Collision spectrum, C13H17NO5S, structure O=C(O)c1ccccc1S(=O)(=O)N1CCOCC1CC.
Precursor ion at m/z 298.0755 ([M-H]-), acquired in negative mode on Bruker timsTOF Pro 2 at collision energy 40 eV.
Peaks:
63.9635	186	O2S-
64.9709	70	HO2S-
77.0403	191	C6H5-
78.9910	22
79.9579	42	O3S-
93.0351	999	C6H5O-
141.0012	782	C6H5O2S-
156.0126	101	C6H6NO2S-
156.9968	705	C6H5O3S-
182.0277	785	C8H8NO2S-
198.0198	27
200.0399	38	C8H10NO3S-
Collision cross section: 161.5
